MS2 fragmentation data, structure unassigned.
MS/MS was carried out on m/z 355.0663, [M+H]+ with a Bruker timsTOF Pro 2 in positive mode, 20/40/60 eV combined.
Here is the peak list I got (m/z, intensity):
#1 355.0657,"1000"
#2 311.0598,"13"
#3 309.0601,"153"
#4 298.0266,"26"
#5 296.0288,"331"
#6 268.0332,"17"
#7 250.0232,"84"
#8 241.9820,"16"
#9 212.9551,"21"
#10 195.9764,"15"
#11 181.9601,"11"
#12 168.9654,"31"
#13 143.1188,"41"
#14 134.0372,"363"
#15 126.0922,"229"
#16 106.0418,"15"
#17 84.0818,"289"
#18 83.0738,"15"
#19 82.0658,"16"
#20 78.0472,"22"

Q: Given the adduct [M+H]+, what is the neutral mass? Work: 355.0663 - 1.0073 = 354.0590 Da.
Elemental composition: C15H19BrN2O3, +3.2 ppm, RDBE 7.
Reading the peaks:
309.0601 C14H18BrN2O+, loss of formic acid (or H2O + CO) (CH2O2)
296.0288 C13H15BrNO2+, loss of C2H5NO
134.0372 C8H6O2+, loss of C7H14BrN2O
126.0922 C7H12NO+, loss of C8H8BrNO2
84.0818 C5H10N+, loss of C10H10BrNO3; tetrahydropyridinium (piperidine type)
The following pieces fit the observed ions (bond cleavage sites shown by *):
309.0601 *C(c1cccc(Br)c1)N1CCCC(NC(C)=O)C1
296.0288 *C1CCCN(C(C(=O)O)c2cccc(Br)c2)C1
134.0372 *c1cccc(C(*)C(=O)O)c1
126.0922 *CCCC(C*)NC(C)=O
Match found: C15H19BrN2O3 / N1(C(C(=O)O)c2cccc(Br)c2)CCCC(NC(C)=O)C1
